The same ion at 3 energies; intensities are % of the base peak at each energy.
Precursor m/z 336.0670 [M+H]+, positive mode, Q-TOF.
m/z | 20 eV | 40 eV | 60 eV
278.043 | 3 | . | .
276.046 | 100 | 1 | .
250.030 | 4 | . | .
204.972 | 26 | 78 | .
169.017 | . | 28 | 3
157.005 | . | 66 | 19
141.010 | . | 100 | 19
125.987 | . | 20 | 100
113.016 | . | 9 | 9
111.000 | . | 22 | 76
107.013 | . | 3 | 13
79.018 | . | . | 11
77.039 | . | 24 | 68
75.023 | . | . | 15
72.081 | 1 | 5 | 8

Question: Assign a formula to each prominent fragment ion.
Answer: 276.046 C11H15ClNO3S+; 204.972 C7H6ClO3S+; 141.010 C7H6ClO+; 111.000 C6H4Cl+; 77.039 C6H5+; 75.023 C6H3+
Question: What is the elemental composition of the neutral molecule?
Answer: C13H18ClNO5S
Question: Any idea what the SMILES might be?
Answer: CCN(C(C)CC(=O)O)S(=O)(=O)c1ccc(OC)c(Cl)c1
